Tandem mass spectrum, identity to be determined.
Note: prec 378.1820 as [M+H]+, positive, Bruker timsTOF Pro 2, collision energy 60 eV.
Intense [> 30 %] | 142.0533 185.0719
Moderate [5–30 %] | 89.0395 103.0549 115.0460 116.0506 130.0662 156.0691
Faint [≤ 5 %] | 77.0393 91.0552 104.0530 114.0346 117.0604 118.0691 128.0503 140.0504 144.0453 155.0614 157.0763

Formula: C22H23N3O3
Smiles: COC(=O)C(C)(C)c1ccc(NC(=O)c2cc(C)n(-c3ccccc3)n2)cc1
Name: methyl 2-methyl-2-[4-(5-methyl-1-phenyl-1H-pyrazole-3-amido)phenyl]propanoate
